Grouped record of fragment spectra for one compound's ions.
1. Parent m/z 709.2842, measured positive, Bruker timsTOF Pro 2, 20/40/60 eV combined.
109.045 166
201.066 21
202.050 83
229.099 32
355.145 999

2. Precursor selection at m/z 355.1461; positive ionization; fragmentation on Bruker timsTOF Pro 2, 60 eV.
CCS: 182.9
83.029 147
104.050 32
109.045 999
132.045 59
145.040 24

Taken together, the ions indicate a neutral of 354.1385 from 709.2842 as [2M+H]+; 354.1388 from 355.1461 as [M+H]+.
1. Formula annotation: C20H19FN2O3
2. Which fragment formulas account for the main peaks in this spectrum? from the [M+H]+ precursor, 132.045 C8H6NO+; 109.045 C7H6F+; 104.050 C7H6N+
3. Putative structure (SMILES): CCN(Cc1ccccc1F)C(=O)c1cccc(N2C(=O)CCC2=O)c1
